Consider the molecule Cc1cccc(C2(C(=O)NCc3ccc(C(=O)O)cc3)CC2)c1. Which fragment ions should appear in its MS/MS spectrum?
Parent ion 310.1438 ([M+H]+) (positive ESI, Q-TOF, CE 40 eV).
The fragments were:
strong (>30%): 107.0497 135.0446
medium (5-30%): 77.0392 91.0551 105.0705 116.0624 131.0859
weak (<5%): 79.0553 115.0548 129.0710
